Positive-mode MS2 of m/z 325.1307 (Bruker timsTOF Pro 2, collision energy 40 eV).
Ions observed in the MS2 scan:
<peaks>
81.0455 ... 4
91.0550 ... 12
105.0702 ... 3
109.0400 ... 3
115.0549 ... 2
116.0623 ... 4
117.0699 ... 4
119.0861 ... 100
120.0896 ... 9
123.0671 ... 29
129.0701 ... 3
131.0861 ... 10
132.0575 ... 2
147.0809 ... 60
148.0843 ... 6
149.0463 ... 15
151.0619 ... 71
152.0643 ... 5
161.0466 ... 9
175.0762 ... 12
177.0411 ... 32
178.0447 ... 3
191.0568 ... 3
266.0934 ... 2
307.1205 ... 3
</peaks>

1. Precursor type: [M+H]+
2. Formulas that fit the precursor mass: C10H21F4N2O3P (+2.6 ppm), C11H18F2N4O5 (-3.4 ppm), C17H16N4O3 (+3.7 ppm), C15H13FN8 (-4.0 ppm), C11H17N8O2P (+6.8 ppm); 47 CHNOPSFCl formulas within 10 ppm
3. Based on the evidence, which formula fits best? C17H16N4O3
4. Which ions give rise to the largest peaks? 177.0411 C7H5N4O2+; 151.0619 C6H7N4O+; 147.0809 C10H11O+; 123.0671 C5H7N4+; 119.0861 C9H11+
5. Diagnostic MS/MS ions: 91.0550 = benzyl/tropylium
6. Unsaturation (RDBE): 12
7. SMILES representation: Cc1cc2c(cc1C)OC(C(=O)Nc1nnc(-c3ccoc3)[nH]1)C2
